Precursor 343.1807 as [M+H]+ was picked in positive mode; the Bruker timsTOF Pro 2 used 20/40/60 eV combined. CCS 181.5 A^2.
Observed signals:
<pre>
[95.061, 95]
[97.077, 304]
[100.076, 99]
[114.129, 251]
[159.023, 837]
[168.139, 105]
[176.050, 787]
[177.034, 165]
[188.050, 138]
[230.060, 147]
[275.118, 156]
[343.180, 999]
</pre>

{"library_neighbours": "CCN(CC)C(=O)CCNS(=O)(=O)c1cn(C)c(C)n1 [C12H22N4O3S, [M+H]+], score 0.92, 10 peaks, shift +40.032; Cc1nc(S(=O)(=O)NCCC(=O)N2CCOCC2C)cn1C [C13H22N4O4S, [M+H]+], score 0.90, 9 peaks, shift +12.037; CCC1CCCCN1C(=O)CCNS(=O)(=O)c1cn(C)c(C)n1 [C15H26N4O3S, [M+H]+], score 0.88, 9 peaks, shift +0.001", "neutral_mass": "342.1726", "formula": "C15H26N4O3S", "fragments": "275.118 C10H19N4O3S+, 230.060 C8H12N3O3S+, 168.139 C10H18NO+, 114.129 C7H16N+, 97.077 C5H9N2+", "smiles": "CCN(C(=O)CCNS(=O)(=O)c1cn(C)c(C)n1)C1CCCC1"}
